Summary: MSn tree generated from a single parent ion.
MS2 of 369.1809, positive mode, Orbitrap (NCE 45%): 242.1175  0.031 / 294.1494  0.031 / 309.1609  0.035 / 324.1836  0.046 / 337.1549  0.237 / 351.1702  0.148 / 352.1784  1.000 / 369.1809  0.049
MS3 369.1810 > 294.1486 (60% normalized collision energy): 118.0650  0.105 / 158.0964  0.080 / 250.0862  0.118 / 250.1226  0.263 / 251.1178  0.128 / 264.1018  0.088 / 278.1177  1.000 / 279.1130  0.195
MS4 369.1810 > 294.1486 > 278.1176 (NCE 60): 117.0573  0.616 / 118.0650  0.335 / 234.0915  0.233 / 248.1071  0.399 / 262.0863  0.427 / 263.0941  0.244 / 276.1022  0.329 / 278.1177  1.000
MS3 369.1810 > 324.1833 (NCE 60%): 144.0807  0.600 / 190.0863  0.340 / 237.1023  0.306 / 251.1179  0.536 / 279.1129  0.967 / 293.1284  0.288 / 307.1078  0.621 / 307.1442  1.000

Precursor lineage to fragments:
C21H25N2O4+ -(C2H5NO2)-> C19H20NO2+ -(CH4)-> C18H16NO2+
C21H25N2O4+ -(CHO2)-> C20H24N2O2+
1. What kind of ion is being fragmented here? [M+H]+
2. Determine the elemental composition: C21H24N2O4
3. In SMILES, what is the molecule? COc1cc2c(cc1OC)N1C(=O)CC34C=CC[N+]5([O-])CCC2C(CC3)C145
